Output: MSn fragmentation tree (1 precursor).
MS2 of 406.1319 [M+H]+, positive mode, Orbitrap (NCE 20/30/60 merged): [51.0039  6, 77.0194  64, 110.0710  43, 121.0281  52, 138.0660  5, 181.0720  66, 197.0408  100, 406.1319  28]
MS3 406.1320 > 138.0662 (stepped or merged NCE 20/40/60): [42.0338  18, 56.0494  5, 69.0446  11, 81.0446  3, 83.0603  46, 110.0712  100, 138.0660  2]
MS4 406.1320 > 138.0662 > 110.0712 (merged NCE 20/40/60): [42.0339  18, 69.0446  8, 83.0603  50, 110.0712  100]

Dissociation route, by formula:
C18H18F2N5O4+ -(C12H10F2N2O3)-> C6H8N3O+ -(CO)-> C5H8N3+
What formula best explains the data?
C18H17F2N5O4
Predicted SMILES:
Cn1ccnc1C1(CNC(=O)c2ccc(OC3CC3(F)F)cc2)NC(=O)NC1=O
